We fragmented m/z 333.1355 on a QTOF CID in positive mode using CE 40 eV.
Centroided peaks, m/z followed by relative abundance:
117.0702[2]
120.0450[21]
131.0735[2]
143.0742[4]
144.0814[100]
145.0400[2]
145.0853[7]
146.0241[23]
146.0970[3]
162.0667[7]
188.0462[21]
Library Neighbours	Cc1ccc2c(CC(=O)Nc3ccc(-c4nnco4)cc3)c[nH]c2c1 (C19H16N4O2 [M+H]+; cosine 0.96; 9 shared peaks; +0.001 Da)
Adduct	[M+H]+
Candidate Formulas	C19H16N4O2 (+2.7 ppm), C9H17FN10OS (-2.8 ppm), C12H23ClF2N2O4 (-9.7 ppm); 65 CHNOPSFCl formulas within 10 ppm
Formula	C19H16N4O2
Groups	amide, benzene ring, indole
Smiles	Cc1cccc2[nH]cc(CC(=O)Nc3ccc(-c4nnco4)cc3)c12
